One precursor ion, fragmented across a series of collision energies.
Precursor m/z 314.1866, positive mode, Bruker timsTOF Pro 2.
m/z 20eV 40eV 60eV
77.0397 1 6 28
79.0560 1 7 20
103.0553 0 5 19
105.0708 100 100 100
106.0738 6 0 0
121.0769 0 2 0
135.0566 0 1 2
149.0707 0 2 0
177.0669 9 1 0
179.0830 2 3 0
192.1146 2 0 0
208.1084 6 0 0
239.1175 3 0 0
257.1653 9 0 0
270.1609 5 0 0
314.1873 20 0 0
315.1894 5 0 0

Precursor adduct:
[M+H]+
Annotate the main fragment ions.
105.0708 C8H9+; 103.0553 C8H7+; 79.0560 C6H7+; 77.0397 C6H5+
Give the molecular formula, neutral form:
C18H23N3O2
Annotation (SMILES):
Cc1cccc(CN(C)C(=O)c2n[nH]c3c2CC(C)OC3C)c1
Which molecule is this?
rac-(5R,7S)-N,5,7-trimethyl-N-[(3-methylphenyl)methyl]-1H,4H,5H,7H-pyrano[3,4-c]pyrazole-3-carboxamide
